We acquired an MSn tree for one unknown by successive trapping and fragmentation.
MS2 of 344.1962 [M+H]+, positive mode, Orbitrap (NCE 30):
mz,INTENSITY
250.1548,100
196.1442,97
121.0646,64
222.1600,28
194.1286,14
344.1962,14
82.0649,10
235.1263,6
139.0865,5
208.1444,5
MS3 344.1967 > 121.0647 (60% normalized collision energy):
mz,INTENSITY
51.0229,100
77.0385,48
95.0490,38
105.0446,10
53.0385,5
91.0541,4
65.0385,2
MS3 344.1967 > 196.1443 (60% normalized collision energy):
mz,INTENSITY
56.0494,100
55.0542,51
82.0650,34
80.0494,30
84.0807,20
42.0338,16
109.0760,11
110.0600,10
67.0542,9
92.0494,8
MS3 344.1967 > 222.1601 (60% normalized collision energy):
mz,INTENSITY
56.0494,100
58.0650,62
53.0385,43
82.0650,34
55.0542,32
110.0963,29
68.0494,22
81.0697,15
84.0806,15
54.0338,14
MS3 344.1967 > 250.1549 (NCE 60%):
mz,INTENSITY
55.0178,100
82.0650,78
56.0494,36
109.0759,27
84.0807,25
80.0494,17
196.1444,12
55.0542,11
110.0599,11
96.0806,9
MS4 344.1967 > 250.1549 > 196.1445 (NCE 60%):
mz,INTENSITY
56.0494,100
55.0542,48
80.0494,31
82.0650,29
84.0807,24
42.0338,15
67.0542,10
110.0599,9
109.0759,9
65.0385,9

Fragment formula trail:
C19H26N3O3+ -(C11H17N3O2)-> C8H9O+
C19H26N3O3+ -(C9H8O2)-> C10H18N3O+
C19H26N3O3+ -(C7H6O2)-> C12H20N3O+
C19H26N3O3+ -(C6H6O)-> C13H20N3O2+ -(C3H2O)-> C10H18N3O+
Q: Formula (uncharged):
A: C19H25N3O3
Q: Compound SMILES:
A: C1(c2nnc(C(C)C)o2)CCN(C(=O)C(C)Oc2ccccc2)CC1
